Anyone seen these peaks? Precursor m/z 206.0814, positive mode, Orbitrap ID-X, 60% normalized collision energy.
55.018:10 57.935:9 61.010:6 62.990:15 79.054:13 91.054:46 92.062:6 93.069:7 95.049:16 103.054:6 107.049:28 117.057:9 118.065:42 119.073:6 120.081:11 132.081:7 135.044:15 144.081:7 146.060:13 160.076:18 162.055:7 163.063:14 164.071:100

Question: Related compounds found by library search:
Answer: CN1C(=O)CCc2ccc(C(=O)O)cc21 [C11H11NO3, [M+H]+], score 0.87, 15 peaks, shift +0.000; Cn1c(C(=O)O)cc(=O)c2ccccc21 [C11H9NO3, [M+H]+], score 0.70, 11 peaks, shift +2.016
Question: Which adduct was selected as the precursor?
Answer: [M+H]+
Question: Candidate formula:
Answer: C11H11NO3
Question: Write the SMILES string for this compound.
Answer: CN1C(=O)CCc2cc(C(=O)O)ccc21
